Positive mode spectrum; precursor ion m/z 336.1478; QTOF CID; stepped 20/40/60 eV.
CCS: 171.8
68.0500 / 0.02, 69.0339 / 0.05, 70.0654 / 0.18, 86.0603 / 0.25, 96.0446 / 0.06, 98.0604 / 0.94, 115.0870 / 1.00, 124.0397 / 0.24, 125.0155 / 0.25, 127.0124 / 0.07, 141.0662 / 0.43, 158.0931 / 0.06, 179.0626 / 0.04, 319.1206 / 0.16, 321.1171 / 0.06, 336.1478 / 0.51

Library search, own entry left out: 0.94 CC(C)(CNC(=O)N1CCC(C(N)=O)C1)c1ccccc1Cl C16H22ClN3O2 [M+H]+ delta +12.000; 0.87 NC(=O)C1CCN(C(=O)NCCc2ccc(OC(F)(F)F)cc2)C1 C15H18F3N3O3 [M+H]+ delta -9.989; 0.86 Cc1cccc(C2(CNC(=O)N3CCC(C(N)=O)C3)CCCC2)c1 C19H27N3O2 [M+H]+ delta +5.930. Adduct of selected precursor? [M+H]+. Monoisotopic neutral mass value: 335.1401. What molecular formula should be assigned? C17H22ClN3O2. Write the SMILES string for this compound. C(NC(=O)N1CCC(C(N)=O)C1)C1(c2ccc(Cl)cc2)CCC1.
